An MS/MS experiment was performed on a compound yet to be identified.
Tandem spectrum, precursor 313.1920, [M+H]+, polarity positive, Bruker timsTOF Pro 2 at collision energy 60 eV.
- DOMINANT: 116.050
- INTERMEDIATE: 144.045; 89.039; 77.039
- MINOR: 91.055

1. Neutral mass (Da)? 312.1838
2. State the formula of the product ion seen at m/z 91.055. C7H7+
3. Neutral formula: C19H24N2O2
4. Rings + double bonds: 9
5. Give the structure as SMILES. CCOC1CC(N(C)C(=O)c2cc3ccccn3c2)C12CCC2
